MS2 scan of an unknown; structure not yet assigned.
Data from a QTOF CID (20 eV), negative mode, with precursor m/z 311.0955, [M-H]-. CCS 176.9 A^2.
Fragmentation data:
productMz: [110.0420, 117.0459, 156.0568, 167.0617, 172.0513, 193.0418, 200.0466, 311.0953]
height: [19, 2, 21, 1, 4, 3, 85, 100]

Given [M-H]-, one obtains M = 311.0955 + 1.0073 = 312.1028 Da.
Elemental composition C16H13FN4O2 (+1.7 ppm, RDBE 12), picked from 50 formulas within 10 ppm.
Annotated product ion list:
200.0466 C10H6N3O2-, loss of C6H6FN
172.0513 C9H6N3O-, loss of C7H6FNO
156.0568 C9H6N3-, loss of C7H6FNO2
110.0420 C6H5FN-, loss of C10H7N3O2
The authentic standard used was N-(3-fluorophenyl)-2-[(1H-indazol-5-yl)formamido]acetamide, C16H13FN4O2, SMILES c1cc(C(=O)NCC(=O)Nc2cccc(F)c2)cc2cn[nH]c12.
